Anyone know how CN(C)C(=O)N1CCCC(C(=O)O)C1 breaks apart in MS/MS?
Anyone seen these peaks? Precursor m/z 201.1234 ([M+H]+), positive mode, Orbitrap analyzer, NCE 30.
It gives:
HIGH:
72.044
MID:
84.081, 112.076, 128.070, 183.113
LOW:
110.060, 155.118
